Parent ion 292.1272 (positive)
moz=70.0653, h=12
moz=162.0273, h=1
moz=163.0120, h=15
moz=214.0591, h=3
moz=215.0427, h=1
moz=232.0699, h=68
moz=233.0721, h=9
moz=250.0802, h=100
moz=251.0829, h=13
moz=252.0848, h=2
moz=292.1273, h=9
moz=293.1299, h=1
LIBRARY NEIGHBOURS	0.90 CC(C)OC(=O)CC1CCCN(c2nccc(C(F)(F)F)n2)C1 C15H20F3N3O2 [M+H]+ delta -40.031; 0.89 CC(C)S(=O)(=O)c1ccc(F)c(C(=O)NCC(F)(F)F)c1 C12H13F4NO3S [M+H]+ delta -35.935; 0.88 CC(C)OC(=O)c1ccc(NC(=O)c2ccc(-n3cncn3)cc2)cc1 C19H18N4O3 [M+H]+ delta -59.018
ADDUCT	[M+H]+
FORMULA	C12H16F3N3O2
FRAGMENTS	250.0802 C9H11F3N3O2+; 232.0699 C9H9F3N3O+; 214.0591 C9H7F3N3+; 163.0120 C5H2F3N2O+; 70.0653 C4H8N+
NEUTRAL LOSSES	C3H6 (propene) to 250.0802
SMILES	CC(C)OC1CC(NC(=O)c2nc[nH]c2C(F)(F)F)C1
INSTRUMENT	Bruker timsTOF Pro 2
COLLISION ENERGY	20 eV
CCS	157.8
